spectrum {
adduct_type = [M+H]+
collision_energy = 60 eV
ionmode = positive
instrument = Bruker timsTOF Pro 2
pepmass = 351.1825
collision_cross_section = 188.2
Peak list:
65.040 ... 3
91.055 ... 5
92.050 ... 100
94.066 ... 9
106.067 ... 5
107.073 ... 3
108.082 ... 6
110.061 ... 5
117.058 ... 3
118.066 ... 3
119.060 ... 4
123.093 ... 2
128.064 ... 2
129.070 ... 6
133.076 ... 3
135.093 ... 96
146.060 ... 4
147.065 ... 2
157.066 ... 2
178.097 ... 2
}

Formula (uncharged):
C20H22N4O2
Suggested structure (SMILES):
COc1ccc(CNCC2CC(=O)N(C)C2c2ccncc2)cc1C#N
